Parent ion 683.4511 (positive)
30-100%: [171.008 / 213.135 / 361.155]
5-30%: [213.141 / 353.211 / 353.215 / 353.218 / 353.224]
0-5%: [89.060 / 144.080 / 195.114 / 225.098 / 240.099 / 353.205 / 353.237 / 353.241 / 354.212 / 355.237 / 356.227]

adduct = [2M+Na]+
formula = C20H30N2O2
precursor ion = C40H60N4NaO4+
fragments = 240.099 C13H15NNaO2+; 213.135 C12H18N2Na+; 144.080 C10H10N+
smiles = CC1CCCN(C(=O)NCC2(c3ccccc3)CCOCC2)CC1
instrument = Bruker timsTOF Pro 2
collision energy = 60 eV
ccs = 267.3
